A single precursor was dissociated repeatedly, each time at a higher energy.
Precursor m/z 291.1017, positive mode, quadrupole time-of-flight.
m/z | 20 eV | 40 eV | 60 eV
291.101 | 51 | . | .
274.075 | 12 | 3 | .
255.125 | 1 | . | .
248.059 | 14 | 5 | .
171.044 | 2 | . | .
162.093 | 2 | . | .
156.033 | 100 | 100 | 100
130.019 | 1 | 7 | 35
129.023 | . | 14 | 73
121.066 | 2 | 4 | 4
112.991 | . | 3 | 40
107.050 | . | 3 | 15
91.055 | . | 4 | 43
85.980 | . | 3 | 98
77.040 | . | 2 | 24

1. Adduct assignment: [M+H]+
2. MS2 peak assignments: 274.075 C14H13ClN3O+, 248.059 C12H11ClN3O+, 156.033 C6H7ClN3+, 130.019 C4H5ClN3+, 112.991 C4H2ClN2+, 107.050 C7H7O+, 91.055 C7H7+, 77.040 C6H5+
3. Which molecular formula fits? C14H15ClN4O
4. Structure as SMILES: Oc1ccc(C2CN(c3ncncc3Cl)CCN2)cc1
